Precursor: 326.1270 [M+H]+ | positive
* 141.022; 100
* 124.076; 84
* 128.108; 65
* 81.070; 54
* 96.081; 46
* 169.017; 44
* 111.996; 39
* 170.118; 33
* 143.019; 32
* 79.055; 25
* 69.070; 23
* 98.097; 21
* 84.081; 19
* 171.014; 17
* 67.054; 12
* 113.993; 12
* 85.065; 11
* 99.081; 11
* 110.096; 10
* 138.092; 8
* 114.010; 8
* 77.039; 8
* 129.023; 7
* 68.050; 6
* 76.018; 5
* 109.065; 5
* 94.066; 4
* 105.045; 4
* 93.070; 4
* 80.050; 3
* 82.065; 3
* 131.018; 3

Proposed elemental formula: C15H20ClN3O3. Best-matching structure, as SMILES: c1(NC(=O)CN2CCCCC2CC(=O)OC)ccc(Cl)cn1. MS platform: Bruker timsTOF Pro 2. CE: 60 eV. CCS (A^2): 176.1.
